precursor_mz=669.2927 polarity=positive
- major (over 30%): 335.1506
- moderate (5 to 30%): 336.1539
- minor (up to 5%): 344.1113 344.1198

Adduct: [2M+H]+
Neutral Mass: 334.1430
Formula: C19H18N4O2
Rdbe: 13
Instrument: Bruker timsTOF Pro 2
Collision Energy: 20 eV
Ccs: 241.4
